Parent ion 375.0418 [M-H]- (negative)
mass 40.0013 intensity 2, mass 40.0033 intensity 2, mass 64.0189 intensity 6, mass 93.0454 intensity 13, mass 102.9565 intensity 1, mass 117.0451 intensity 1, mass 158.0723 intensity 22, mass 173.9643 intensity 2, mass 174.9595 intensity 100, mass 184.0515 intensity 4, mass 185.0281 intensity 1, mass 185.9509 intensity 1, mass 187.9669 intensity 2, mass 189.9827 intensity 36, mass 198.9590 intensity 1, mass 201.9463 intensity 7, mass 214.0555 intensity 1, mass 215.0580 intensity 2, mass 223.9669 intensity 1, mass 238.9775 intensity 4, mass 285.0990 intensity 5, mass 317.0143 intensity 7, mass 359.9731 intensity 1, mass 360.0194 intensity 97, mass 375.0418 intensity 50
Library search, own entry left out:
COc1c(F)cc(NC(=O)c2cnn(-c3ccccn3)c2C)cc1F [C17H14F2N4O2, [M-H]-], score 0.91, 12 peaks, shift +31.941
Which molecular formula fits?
C17H14Cl2N4O2
Parent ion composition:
C17H13Cl2N4O2-
Can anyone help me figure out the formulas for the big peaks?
360.0194 C16H10Cl2N4O2-; 189.9827 C7H6Cl2NO-; 158.0723 C9H8N3-
How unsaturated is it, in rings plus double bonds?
12
Q: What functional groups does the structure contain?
amide, methoxy, benzene ring, pyridine, pyrazole, aryl chloride
What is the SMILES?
COc1c(Cl)cc(NC(=O)c2cnn(-c3ccccn3)c2C)cc1Cl
MS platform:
Orbitrap ID-X
CE:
stepped or merged NCE 20/30/60
